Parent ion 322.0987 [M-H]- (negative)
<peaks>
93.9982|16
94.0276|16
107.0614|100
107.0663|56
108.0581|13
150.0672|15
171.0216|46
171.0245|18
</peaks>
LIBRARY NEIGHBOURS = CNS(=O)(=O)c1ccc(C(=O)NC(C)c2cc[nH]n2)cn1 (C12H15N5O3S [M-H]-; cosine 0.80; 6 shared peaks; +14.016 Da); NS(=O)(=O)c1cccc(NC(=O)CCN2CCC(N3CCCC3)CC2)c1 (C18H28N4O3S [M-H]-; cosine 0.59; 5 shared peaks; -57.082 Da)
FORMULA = C13H17N5O3S
FRAGMENTS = 171.0245 C6H7N2O2S-; 107.0614 C6H7N2-; 93.9982 CH4NO2S-
SMILES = CNS(=O)(=O)c1ccc(C(=O)NC(C)(C)c2ncc[nH]2)cn1
INSTRUMENT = Bruker timsTOF Pro 2
COLLISION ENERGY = 40 eV
CCS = 177.9
